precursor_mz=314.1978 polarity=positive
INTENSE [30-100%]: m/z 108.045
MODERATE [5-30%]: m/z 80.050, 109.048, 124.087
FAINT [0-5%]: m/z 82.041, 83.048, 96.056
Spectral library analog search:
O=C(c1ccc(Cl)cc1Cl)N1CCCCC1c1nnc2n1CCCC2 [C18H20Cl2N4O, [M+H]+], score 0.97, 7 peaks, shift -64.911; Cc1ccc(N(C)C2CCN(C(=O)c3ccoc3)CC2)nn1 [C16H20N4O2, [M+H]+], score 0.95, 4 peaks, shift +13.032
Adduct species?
[M+H]+
Candidate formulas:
C17H23N5O (+0.8 ppm), C11H25F2N5O3 (-6.5 ppm), C10H28N5O4P (+8.4 ppm); 18 CHNOPSFCl formulas within 10 ppm
Which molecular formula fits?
C17H23N5O
Ion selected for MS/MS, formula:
C17H24N5O+
Equivalents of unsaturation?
9
Structural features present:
amide; piperidine
Identify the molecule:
1-(1-methyl-1H-pyrrole-3-carbonyl)-2-{5H,6H,7H,8H-[1,2,4]triazolo[4,3-a]pyridin-3-yl}piperidine
Resolved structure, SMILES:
Cn1ccc(C(=O)N2CCCCC2c2nnc3n2CCCC3)c1
Instrument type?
Bruker timsTOF Pro 2
Which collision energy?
60 eV
Collision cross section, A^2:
177.6
